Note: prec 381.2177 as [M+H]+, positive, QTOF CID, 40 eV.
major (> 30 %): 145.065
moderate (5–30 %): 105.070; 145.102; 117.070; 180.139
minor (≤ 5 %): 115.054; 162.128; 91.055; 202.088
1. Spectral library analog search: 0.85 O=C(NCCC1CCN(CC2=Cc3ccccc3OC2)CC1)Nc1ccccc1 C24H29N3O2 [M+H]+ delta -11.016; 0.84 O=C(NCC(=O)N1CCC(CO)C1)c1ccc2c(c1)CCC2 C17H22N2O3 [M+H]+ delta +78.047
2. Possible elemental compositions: C23H28N2O3 (+1.1 ppm), C20H32ClF3O (+2.7 ppm), C13H29FN8O2S (-3.7 ppm), C16H25FN8O2 (+5.2 ppm), C16H33N2O6P (+7.4 ppm); 53 CHNOPSFCl formulas within 10 ppm
3. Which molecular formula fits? C23H28N2O3
4. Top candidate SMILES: Cc1ccc(CC(CO)CNC(=O)CNC(=O)c2ccc3c(c2)CCC3)cc1
